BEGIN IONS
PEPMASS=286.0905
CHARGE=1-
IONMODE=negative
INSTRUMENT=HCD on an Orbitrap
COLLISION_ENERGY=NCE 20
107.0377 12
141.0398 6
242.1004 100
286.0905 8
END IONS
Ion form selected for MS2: [M-H]-. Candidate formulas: C10H16F3NO5 (-1.0 ppm), C8H19ClFN5OS (-1.8 ppm), C11H18ClN5S (+2.2 ppm), C13H15F2NO4 (+3.0 ppm), C9H20ClFN3O2P (+4.2 ppm); 16 CHNOPSFCl formulas within 5 ppm. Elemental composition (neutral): C13H15F2NO4. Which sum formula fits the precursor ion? C13H14F2NO4-. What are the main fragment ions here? 242.1004 C12H14F2NO2-, 141.0398 C7H5F2N-, 107.0377 C6H5NO-. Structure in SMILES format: FC(F)(C(=O)O)c1ccc(NC(=O)OC(C)(C)C)cc1.
